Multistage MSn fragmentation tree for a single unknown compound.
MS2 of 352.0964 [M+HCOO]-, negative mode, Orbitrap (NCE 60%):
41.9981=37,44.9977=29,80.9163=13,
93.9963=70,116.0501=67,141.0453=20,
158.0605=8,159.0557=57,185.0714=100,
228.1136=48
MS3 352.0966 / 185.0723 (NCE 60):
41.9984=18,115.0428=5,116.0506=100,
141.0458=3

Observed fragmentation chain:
C15H18N3O5S-, minus C4H9NO4S gives C11H9N2O-
1. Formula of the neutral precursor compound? C14H17N3O3S
2. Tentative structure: CS(=O)(=O)N1CCN(C(=O)c2cccc3cc[nH]c23)CC1
